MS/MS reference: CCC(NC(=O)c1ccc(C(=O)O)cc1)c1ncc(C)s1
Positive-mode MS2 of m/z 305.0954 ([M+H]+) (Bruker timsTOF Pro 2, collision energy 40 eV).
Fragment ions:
| m/z | rel. int. | ion |
|---|---|---|
| 73.0111 | 16 |  |
| 100.0219 | 2 | C4H6NS+ |
| 112.0220 | 20 | C5H6NS+ |
| 121.0287 | 4 | C7H5O2+ |
| 140.0535 | 100 | C7H10NS+ |
| 142.0499 | 6 |  |
| 149.0245 | 13 | C8H5O3+ |
